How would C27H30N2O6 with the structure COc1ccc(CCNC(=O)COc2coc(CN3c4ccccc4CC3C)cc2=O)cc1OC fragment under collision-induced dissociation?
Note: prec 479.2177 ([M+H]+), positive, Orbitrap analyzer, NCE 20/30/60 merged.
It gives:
109.0285 77 C6H5O2+
111.0441 137 C6H7O2+
139.0391 74 C7H7O3+
146.0966 238 C10H12N+
157.0888 63 C11H11N+
170.0967 116 C12H12N+
270.1123 140 C16H16NO3+
298.1072 999 C17H16NO4+
